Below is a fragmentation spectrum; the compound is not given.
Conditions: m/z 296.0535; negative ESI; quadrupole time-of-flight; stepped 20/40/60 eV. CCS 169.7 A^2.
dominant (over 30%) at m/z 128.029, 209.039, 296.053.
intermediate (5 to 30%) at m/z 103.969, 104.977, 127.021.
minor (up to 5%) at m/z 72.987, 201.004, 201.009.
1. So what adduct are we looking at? [M-H]-
2. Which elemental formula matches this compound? C12H15N3O2S2
3. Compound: N-(5-ethyl-1,3,4-thiadiazol-2-yl)-2-phenylethane-1-sulfonamide
4. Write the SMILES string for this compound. CCc1nnc(NS(=O)(=O)CCc2ccccc2)s1
